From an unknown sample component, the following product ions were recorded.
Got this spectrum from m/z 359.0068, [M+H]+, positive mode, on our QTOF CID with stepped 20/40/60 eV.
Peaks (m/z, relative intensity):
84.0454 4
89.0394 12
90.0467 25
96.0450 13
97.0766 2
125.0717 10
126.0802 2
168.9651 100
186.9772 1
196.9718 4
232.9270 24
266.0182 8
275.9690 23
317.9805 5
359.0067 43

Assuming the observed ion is [M+H]+, M is 359.0068 - 1.0073 = 357.9995 Da.
The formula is C13H15BrN2O3S (+2.4 ppm, RDBE 7).
Top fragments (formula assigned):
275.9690 C9H11BrNO2S+, loss of C4H5NO
232.9270 C7H6BrO2S+, loss of C6H10N2O
168.9651 C7H6Br+, loss of C6H10N2O3S
125.0717 C6H9N2O+, loss of C7H7BrO2S
96.0450 C5H6NO+, loss of C8H10BrNO2S
90.0467 C7H6+, loss of C6H10BrN2O3S
89.0394 C7H5+, loss of C6H11BrN2O3S
Fragment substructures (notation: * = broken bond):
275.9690 *CN(C)S(=O)(=O)c1cc(Br)ccc1C
232.9270 *S(=O)(=O)c1cc(Br)ccc1C
168.9651 *c1cc(Br)ccc1C
125.0717 *N(C)Cc1cc(C)no1
Candidate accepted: Cc1cc(CN(C)S(=O)(=O)c2cc(Br)ccc2C)on1, C13H15BrN2O3S.
